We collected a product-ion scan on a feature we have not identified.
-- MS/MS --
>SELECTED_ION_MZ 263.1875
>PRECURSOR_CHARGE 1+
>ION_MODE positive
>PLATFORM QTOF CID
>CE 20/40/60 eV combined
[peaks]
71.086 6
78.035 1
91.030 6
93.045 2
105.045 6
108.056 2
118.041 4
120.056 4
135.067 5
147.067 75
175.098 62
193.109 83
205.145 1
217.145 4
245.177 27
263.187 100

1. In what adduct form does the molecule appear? [M+H]+
2. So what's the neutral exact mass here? 262.1794
3. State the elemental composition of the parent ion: C14H23N4O+
4. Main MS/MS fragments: 245.177 C14H21N4+, 193.109 C9H13N4O+, 175.098 C9H11N4+, 147.067 C7H7N4+, 135.067 C6H7N4+, 120.056 C6H6N3+, 91.030 C5H3N2+, 71.086 C5H11+
5. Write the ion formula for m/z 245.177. C14H21N4+
6. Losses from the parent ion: H2O (water) to 245.177
7. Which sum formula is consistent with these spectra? C14H22N4O
8. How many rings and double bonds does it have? 6
9. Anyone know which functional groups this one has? alcohol, aniline nitrogen, nitrile, pyrimidine
10. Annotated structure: Cc1cc(C#N)nc(N(CCCO)CC(C)(C)C)n1
